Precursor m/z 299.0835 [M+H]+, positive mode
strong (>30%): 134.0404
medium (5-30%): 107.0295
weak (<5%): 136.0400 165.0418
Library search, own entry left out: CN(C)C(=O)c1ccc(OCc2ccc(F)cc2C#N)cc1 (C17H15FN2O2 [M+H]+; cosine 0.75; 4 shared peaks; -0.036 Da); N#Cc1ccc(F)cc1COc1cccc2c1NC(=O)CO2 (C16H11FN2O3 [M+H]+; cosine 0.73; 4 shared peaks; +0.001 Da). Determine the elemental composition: C16H11FN2O3. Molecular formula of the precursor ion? C16H12FN2O3+. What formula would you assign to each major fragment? 134.0404 C8H5FN+; 107.0295 C7H4F+. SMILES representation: N#Cc1cc(COc2cccc3c2NC(=O)CO3)ccc1F. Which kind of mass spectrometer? Bruker timsTOF Pro 2. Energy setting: 40 eV. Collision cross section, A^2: 162.5.
